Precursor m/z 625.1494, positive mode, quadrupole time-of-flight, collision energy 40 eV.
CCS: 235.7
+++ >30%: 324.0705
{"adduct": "[2M+Na]+", "formula": "C13H19NO3S2", "precursor_ion": "C26H38N2NaO6S4+", "fragments": "324.0705 C13H19NNaO3S2+"}
